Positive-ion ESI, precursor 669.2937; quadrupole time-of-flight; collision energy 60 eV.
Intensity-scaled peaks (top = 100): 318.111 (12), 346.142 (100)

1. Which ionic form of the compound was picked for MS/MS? [2M+Na]+
2. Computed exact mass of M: 323.1521
3. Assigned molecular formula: C20H21NO3
4. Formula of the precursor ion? C40H42N2NaO6+
5. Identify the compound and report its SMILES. C1CCC1(C(=O)NCCc1ccccc1C(=O)O)c1ccccc1
